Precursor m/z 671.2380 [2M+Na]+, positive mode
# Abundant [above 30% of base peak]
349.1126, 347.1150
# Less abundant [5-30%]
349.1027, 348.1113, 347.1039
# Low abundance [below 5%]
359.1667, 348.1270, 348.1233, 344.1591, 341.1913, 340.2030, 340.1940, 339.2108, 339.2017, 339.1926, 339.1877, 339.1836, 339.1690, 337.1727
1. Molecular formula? C16H21ClN2O3
2. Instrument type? Bruker timsTOF Pro 2
3. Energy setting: 40 eV
4. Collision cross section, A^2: 254.7
